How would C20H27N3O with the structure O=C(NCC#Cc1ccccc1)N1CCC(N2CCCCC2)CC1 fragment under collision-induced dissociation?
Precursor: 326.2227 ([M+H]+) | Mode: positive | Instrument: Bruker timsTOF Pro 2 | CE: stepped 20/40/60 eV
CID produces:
[326.2235, 1.00] [C20H28N3O+] [167.1188, 0.33] [C9H15N2O+] [124.1127, 0.23] [C8H14N+] [195.1498, 0.21] [C11H19N2O+] [115.0548, 0.13] [C9H7+] [84.0814, 0.10] [C5H10N+] [194.1658, 0.06] [C11H20N3+] [224.1763, 0.06] [C12H22N3O+] [110.0604, 0.04] [C6H8NO+] [241.1345, 0.03] [C15H17N2O+] [96.0814, 0.03] [C6H10N+]
CCS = 177.2
